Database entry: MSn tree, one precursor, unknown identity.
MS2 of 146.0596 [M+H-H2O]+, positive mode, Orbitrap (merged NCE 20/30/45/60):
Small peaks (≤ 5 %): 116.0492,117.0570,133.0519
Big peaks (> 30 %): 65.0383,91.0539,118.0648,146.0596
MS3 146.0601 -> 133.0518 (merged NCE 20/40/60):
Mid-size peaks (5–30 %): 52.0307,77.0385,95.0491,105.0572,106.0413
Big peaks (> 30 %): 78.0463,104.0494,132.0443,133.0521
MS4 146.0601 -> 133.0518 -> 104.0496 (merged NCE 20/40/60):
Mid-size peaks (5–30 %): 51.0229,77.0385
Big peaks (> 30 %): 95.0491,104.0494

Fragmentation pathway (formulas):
C9H8NO+ -(CH)-> C8H7NO+ -(CHO)-> C7H6N+
Provide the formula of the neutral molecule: C9H9NO2
Structure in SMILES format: O=C(O)c1cccc2c1NCC2
